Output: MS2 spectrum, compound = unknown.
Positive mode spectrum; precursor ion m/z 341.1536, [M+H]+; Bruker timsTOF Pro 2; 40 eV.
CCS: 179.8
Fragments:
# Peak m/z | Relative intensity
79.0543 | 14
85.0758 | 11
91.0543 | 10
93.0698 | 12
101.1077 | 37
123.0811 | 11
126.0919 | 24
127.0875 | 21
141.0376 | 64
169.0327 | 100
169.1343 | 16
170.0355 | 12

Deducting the [M+H]+ adduct from the precursor gives 341.1536 - 1.0073 = 340.1463 Da.
Formula: C16H24N2O4S, +1.9 ppm, RDBE 6 (one of 59 candidates at 10 ppm).
Consistent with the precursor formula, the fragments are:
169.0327 C8H9O2S+, loss of C8H16N2O2
141.0376 C7H9OS+, loss of C9H16N2O3
127.0875 C6H11N2O+, loss of C10H14O3S
123.0811 C8H11O+, loss of C8H14N2O3S
101.1077 C5H13N2+, loss of C11H12O4S
93.0698 C7H9+, loss of C9H16N2O4S
91.0543 C7H7+, loss of C9H18N2O4S
85.0758 C4H9N2+, loss of C12H16O4S
Parts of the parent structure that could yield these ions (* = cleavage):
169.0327 *c1cc(C)c(C)cc1S(*)(=O)=O
127.0875 *N1CCN(C(C)=O)CC1
123.0811 *Oc1cc(C)c(C)cc1*
85.0758 *N1CCN(*)CC1
Candidate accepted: CCOc1cc(C)c(C)cc1S(=O)(=O)N1CCN(C(C)=O)CC1, C16H24N2O4S.
